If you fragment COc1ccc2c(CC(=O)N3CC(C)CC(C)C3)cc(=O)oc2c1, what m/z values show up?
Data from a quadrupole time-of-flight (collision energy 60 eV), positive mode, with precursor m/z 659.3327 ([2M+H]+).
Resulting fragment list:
(97.1017 | 24) <C7H13+>
(112.1129 | 8) <C7H14N+>
(114.1286 | 13) <C7H16N+>
(140.1074 | 100) <C8H14NO+>
(217.0513 | 4) <C12H9O4+>
(330.1698 | 7) <C19H24NO4+>
